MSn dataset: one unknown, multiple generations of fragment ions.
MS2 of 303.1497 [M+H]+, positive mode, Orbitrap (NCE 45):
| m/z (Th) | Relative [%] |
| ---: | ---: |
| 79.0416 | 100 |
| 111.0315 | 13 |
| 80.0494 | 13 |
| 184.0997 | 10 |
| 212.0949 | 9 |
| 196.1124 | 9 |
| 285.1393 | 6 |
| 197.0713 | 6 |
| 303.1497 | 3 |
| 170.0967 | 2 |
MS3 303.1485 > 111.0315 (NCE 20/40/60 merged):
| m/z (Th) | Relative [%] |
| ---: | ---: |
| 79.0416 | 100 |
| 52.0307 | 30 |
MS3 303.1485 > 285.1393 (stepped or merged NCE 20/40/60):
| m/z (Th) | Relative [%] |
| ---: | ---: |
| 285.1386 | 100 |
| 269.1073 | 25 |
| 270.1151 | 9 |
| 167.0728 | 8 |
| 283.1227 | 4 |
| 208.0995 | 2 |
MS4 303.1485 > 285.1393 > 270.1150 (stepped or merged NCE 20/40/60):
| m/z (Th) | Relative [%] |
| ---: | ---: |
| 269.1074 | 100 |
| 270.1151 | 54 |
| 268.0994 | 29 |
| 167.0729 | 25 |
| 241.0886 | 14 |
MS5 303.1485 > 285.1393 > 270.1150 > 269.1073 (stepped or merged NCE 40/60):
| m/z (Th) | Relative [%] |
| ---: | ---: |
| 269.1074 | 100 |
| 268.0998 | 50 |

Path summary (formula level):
C20H19N2O+ -(H2O)-> C20H17N2+ -(CH3)-> C19H14N2+ -(H)-> C19H13N2+
FORMULA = C20H18N2O
NAME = N-benzyl-N-(4-methylphenyl)pyridine-4-carboxamide
SMILES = c1cc(C)ccc1N(Cc1ccccc1)C(=O)c1ccncc1
